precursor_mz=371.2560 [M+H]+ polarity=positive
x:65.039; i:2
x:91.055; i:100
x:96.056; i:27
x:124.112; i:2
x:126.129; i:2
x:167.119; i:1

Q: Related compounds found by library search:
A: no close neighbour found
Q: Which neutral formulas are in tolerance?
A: C20H30N6O (+1.7 ppm), C18H35N4O2P (-2.8 ppm), C20H38N2S2 (+2.9 ppm), C12H34N8O3S (+3.4 ppm); 27 CHNOPSFCl formulas within 10 ppm
Q: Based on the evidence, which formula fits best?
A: C20H30N6O
Q: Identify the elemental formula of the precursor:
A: C20H31N6O+
Q: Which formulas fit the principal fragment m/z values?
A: 96.056 C4H6N3+; 91.055 C7H7+
Q: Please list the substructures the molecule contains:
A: tertiary amine, urea, benzene ring, piperidine
Q: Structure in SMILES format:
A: CCC1(CNC(=O)NC(C)c2nc[nH]n2)CCN(Cc2ccccc2)CC1
Q: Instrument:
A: Bruker timsTOF Pro 2
Q: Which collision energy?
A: 60 eV
Q: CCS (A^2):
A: 190.9
